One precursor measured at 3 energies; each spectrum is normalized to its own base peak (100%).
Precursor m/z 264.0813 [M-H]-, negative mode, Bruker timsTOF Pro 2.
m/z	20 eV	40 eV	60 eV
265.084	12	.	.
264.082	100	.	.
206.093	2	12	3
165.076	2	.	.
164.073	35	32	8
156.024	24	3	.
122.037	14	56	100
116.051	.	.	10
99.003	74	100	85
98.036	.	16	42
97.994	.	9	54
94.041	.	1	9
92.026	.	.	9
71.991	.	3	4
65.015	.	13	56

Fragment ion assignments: 164.073 C9H10NO2-, 156.024 C5H6N3OS-, 99.003 C3H3N2S-, 97.994 C3H2N2S-, 65.015 C3HN2-. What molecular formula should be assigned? C12H15N3O2S. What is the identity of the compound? rac-2-{[(1R,2S,5S)-bicyclo[3.1.0]hexan-2-yl]formamido}-N-(1,3-thiazol-2-yl)acetamide. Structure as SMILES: O=C(CNC(=O)C1CCC2CC21)Nc1nccs1.
